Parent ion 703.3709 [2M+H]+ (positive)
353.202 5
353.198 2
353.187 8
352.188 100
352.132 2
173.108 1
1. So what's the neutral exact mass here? 351.1808
2. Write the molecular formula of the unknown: C18H21N7O
3. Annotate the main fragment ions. 352.188 C18H22N7O+
4. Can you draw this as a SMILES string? CCn1c(C(C)Nc2cc(COC)nc3ncnn23)nc2ccccc21
5. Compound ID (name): N-[1-(1-ethyl-1H-1,3-benzodiazol-2-yl)ethyl]-5-(methoxymethyl)-[1,2,4]triazolo[1,5-a]pyrimidin-7-amine
6. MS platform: Bruker timsTOF Pro 2
7. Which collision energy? 20 eV
8. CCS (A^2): 260.7
